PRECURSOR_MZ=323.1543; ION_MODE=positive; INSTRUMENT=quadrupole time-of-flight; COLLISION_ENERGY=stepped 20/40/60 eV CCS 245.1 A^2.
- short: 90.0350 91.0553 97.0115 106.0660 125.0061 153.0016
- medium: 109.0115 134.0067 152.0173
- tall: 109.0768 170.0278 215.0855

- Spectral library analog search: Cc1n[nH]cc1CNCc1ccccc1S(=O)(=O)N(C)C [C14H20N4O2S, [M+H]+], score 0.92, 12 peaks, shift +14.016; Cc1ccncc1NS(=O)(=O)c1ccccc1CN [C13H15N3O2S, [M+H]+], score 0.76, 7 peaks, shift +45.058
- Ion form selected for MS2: [M+H]+
- Which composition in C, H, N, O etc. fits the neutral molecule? C15H22N4O2S
- Molecular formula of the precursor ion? C15H23N4O2S+
- Note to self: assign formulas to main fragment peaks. 215.0855 C9H15N2O2S+, 170.0278 C7H8NO2S+, 134.0067 C7H4NS+, 109.0768 C6H9N2+, 109.0115 C6H5S+
- Detected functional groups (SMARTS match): secondary amine, sulfonamide, benzene ring, pyrazole
- Structural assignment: Cc1n[nH]c(C)c1CNCc1ccccc1S(=O)(=O)N(C)C
